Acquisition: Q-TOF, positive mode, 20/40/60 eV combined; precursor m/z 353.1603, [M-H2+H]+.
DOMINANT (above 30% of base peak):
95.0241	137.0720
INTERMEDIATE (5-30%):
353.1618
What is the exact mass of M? 354.1692. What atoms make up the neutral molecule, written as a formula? C19H22N4O3. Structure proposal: CCCn1cc(C(=O)N2CCc3c(cccc3N3CCOC3=O)C2)cn1.
